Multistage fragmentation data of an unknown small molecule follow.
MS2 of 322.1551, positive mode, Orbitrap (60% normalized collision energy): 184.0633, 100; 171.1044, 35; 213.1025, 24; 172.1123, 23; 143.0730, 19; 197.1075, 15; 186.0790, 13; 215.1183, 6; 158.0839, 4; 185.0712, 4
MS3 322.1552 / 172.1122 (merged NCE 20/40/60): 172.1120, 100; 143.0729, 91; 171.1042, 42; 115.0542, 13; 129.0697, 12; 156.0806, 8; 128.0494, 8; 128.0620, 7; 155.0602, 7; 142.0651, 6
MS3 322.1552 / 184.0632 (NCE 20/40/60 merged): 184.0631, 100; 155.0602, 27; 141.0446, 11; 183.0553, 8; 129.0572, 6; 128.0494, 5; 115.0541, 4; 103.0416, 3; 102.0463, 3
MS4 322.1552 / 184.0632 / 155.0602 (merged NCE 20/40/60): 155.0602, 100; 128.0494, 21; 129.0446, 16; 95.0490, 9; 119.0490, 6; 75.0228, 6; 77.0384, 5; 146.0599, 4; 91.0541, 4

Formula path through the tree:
C19H20N3O2+, minus C7H6N2O2 gives C12H14N+
C19H20N3O2+, minus C8H12NO gives C11H8N2O+, minus CHO gives C10H7N2+
ADDUCT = [M+H]+
FORMULA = C19H19N3O2
SMILES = N(=Cc1ccc(C)o1)NC(=O)c1cc(CCC)nc2ccccc12
